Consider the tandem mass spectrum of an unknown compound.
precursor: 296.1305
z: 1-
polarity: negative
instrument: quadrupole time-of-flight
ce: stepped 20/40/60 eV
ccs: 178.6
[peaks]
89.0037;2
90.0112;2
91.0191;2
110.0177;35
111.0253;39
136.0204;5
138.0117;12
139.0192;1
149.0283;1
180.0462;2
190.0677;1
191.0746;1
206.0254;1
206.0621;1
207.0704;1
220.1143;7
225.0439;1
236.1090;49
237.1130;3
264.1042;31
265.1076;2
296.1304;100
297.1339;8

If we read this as [M-H]-, the neutral should be 296.1305 + 1.0073 = 297.1378 Da.
Of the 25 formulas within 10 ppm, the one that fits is C15H20FNO4 (+0.5 ppm, RDBE 6).
Formulas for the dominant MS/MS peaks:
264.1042 C14H15FNO3-, loss of methanol (CH4O)
236.1090 C13H15FNO2-, loss of C2H4O2
220.1143 C13H15FNO-, loss of C2H4O3
138.0117 C7H3FO2-, loss of C8H16NO2
136.0204 C7H3FNO-, loss of C8H16O3
111.0253 C6H4FO-, loss of C9H15NO3
110.0177 C6H3FO-, loss of C9H16NO3
Observed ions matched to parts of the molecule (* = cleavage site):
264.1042 *C(=O)C(CC(C)CC)NC(=O)c1ccc(O)c(F)c1
236.1090 *C(CC(C)CC)NC(=O)c1ccc(O)c(F)c1
220.1143 *c1ccc(C(=O)NC(*)CC(C)CC)cc1F
138.0117 *C(=O)c1ccc(O)c(F)c1
Taken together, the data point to CCC(C)CC(NC(=O)c1ccc(O)c(F)c1)C(=O)OC (C15H20FNO4).
